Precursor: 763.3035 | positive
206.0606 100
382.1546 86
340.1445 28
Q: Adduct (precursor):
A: [2M+H]+
Q: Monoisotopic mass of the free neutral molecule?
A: 381.1477
Q: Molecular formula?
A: C24H19N3O2
Q: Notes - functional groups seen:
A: amide; nitrile; benzene ring
Q: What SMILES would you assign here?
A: CC(=O)N1CCc2cc(NC(=O)c3ccccc3-c3ccccc3C#N)ccc21
Q: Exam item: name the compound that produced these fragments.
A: N-(1-acetyl-2,3-dihydro-1H-indol-5-yl)-2'-cyano-[1,1'-biphenyl]-2-carboxamide
Q: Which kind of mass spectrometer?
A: Bruker timsTOF Pro 2
Q: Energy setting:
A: 40 eV
Q: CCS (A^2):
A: 275.5
